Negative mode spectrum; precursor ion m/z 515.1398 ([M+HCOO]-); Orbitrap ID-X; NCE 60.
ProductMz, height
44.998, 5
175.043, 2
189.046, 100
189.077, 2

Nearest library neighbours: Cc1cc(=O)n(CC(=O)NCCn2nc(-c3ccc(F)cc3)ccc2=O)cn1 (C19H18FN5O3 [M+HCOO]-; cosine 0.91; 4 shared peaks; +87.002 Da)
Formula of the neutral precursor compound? C23H23FN4O4S
What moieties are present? amide, sulfonamide, benzene ring, pyrrolidine, aryl fluoride
Candidate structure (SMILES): O=C(NCCn1nc(-c2ccc(F)cc2)ccc1=O)c1ccc(S(=O)(=O)N2CCCC2)cc1
